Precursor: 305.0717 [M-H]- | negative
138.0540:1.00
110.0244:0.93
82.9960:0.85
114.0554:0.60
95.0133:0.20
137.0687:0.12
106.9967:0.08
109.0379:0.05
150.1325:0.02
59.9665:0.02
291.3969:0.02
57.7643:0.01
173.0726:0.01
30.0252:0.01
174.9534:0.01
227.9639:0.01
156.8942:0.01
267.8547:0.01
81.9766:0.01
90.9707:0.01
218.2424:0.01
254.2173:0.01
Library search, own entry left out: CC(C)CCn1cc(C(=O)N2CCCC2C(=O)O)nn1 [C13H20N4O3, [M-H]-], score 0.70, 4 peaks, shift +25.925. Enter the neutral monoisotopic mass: 306.0787. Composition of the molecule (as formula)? C13H14N4O3S. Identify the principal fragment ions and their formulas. 114.0554 C5H8NO2-; 110.0244 C5H4NO2-; 95.0133 C5H3O2-; 82.9960 C4H3S-. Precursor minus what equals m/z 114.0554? C8H5N3OS. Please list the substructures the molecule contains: carboxylic acid; amide; pyrrolidine; thiophene. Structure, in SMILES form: O=C(O)C1CCCN1C(=O)c1cn(Cc2cccs2)nn1. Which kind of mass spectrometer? Bruker timsTOF Pro 2. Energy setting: 60 eV. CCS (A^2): 234.2.
